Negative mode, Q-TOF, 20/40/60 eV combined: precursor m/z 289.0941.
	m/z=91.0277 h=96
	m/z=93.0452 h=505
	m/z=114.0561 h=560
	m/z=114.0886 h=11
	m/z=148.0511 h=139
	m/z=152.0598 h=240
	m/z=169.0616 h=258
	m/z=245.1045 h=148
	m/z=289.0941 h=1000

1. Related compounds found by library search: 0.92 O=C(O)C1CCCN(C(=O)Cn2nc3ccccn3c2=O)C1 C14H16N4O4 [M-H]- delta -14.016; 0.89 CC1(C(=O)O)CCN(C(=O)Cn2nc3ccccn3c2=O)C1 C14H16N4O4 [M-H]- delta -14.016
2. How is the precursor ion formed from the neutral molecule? [M-H]-
3. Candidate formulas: C13H14N4O4 (-0.4 ppm), C10H15FN4O5 (-4.4 ppm), C9H21F2N2O2PS (-5.4 ppm), C11H19N2O5P (-6.1 ppm), C11H11FN8O (-9.0 ppm); 36 CHNOPSFCl formulas within 10 ppm
4. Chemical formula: C13H14N4O4
5. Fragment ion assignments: 245.1045 C12H13N4O2-, 148.0511 C7H6N3O-, 114.0561 C5H8NO2-
6. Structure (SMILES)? O=C(O)C1CCN(C(=O)Cn2nc3ccccn3c2=O)C1
7. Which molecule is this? 1-(2-{3-oxo-2H,3H-[1,2,4]triazolo[4,3-a]pyridin-2-yl}acetyl)pyrrolidine-3-carboxylic acid
